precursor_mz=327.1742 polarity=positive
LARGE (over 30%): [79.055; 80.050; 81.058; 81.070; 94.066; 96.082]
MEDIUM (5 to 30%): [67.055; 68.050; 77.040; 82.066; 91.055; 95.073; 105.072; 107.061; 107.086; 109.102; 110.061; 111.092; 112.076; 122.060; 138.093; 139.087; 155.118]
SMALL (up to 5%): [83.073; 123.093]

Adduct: [M+H]+
Formula: C16H26N2O3S
Fragments: 96.082 C6H10N+; 94.066 C6H8N+; 81.058 C5H7N+; 80.050 C5H6N+; 79.055 C6H7+
Rdbe: 5
Groups: sulfonamide
Smiles: Cc1noc(C)c1CC(C)NS(=O)(=O)CC1CC2CCC1C2
Instrument: Bruker timsTOF Pro 2
Collision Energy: 60 eV
Ccs: 178.1
